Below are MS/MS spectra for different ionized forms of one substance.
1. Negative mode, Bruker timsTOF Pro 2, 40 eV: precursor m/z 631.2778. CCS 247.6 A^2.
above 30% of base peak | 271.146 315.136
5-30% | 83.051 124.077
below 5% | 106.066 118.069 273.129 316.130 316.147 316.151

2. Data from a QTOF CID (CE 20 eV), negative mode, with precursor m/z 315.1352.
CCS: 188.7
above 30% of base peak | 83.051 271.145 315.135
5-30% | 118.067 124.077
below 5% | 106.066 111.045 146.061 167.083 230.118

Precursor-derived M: 316.1425 from 631.2778 as [2M-H]-; 316.1425 from 315.1352 as [M-H]-.
{"formula": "C17H20N2O4", "fragments": "from the [M-H]- precursor, 271.145 C16H19N2O2-; 167.083 C8H11N2O2-; 146.061 C9H8NO-; 124.077 C7H10NO-; 118.067 C8H8N-", "smiles": "C(NC(=O)C(C)c1c(C)noc1C)c1ccc(C(=O)O)c(C)c1", "name": "4-{[2-(3,5-dimethyl-1,2-oxazol-4-yl)propanamido]methyl}-2-methylbenzoic acid"}
